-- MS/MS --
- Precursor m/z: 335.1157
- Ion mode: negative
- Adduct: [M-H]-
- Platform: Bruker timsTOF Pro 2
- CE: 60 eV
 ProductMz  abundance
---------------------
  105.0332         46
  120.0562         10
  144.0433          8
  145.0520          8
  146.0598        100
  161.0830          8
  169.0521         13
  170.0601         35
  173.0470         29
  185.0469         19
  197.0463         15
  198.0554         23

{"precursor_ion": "C18H15N4O3-", "fragments": "173.0470 C8H5N4O-; 146.0598 C9H8NO-; 105.0332 C7H5O-", "formula": "C18H16N4O3", "rdbe": "13", "smiles": "Cc1nn(C)c2ncc(NC(=O)C3Cc4ccccc4C(=O)O3)cc12"}
